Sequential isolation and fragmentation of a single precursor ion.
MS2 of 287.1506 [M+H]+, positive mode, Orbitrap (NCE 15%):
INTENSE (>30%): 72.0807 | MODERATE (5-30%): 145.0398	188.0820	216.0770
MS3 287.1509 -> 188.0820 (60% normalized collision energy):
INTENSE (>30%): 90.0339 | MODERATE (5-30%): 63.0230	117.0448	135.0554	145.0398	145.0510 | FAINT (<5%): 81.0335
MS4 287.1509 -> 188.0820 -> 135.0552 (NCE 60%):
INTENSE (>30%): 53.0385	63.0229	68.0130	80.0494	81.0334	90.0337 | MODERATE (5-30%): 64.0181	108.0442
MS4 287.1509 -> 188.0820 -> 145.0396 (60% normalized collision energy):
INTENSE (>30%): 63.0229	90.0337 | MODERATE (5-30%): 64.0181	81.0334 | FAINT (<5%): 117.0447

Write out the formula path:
C15H19N4O2+ -(C5H9NO)-> C10H10N3O+ -(C3H3N)-> C7H7N2O+
C15H19N4O2+ -(C5H9NO)-> C10H10N3O+ -(C2H5N)-> C8H5N2O+
{"formula": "C15H18N4O2", "smiles": "CC(NC(=O)c1ccc2cn[nH]c2c1)C(=O)N1CCCC1"}
